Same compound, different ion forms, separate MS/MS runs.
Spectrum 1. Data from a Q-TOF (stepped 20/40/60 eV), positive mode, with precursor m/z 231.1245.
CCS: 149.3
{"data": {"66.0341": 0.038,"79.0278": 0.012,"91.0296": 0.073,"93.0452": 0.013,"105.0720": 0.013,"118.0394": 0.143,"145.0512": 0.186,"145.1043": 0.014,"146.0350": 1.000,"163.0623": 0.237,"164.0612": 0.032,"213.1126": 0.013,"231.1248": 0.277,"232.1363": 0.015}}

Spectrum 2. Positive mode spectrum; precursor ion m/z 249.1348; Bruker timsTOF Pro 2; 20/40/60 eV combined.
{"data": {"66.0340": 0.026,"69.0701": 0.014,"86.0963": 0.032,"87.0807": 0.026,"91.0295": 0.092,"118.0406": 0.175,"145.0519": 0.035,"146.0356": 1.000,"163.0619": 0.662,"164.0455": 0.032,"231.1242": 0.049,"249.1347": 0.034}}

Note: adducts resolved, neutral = 248.1278 from 231.1245 as [M+H-H2O]+; 248.1275 from 249.1348 as [M+H]+.
formula	C12H16N4O2
fragments	from the [M+H]+ precursor, 231.1242 C12H15N4O+; 163.0619 C7H7N4O+; 146.0356 C7H4N3O+; 145.0519 C7H5N4+; 118.0406 C6H4N3+
smiles	CC(O)C(C)(C)NC(=O)c1cn2cccnc2n1
